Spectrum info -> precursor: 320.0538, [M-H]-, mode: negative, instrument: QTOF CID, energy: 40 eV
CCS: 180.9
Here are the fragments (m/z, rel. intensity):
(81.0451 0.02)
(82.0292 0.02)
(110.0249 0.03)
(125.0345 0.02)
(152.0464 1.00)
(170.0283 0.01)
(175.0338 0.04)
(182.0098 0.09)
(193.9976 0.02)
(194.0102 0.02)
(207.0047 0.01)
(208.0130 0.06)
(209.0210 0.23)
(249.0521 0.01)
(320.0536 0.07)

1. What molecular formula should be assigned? C14H15N3O2S2
2. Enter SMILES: Cc1ccc(-c2nc(NC(=O)C3CCC(=O)N3)sc2C)s1
